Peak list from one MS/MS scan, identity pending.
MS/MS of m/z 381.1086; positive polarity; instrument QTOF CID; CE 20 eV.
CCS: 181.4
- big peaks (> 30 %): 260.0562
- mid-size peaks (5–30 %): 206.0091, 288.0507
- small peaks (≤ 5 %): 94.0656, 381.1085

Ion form [M+H]+; neutral M computed as 381.1086 - 1.0073 = 380.1013.
formula_candidates=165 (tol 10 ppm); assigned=C18H18F2N2O3S; error=+1.9 ppm; rdbe=10
Explaining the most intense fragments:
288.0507 C12H12F2NO3S+, loss of C6H7N
260.0562 C11H12F2NO2S+, loss of C7H7NO
206.0091 C7H6F2NO2S+, loss of C11H13NO
94.0656 C6H8N+, loss of C12H11F2NO3S
Proposed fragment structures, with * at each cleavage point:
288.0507 *C(=O)C1CCN(S(=O)(=O)c2cccc(F)c2F)CC1
260.0562 *C1CCN(S(=O)(=O)c2cccc(F)c2F)CC1
94.0656 *Nc1ccccc1
Answer: 1-(2,3-difluorobenzenesulfonyl)-N-phenylpiperidine-4-carboxamide; C18H18F2N2O3S; O=C(Nc1ccccc1)C1CCN(S(=O)(=O)c2cccc(F)c2F)CC1
